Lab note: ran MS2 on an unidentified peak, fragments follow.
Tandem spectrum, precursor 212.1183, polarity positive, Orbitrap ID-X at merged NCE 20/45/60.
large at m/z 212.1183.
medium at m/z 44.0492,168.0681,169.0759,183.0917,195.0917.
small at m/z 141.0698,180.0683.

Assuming [M+H]+, subtracting the adduct gives 212.1183 - 1.0073 = 211.1110 Da for the neutral.
Neutral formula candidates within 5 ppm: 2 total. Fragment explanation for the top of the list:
C13H13N3 +0.4 ppm, 100%
C5H17N5O2S +3.4 ppm, 23%
On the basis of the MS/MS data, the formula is C13H13N3 (+0.4 ppm; 9 rings and double bonds).
Explained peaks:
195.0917 C13H11N2+, loss of ammonia (H3N)
183.0917 C12H11N2+, loss of CH3N
169.0759 C11H9N2+, loss of C2H5N
168.0681 C11H8N2+, loss of C2H6N
44.0492 C2H6N+, loss of C11H8N2
Bond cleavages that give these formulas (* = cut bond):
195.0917 *CC1CC(C*)c2cc3nccnc3cc21
169.0759 *C1CC(*)c2cc3nccnc3cc21
168.0681 *C1CC(*)c2cc3nccnc3cc21
So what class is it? Organoheterocyclic compounds > Benzazepines
The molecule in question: Varenicline (C13H13N3), SMILES c1cnc2cc3c(cc2n1)C1CNCC3C1.
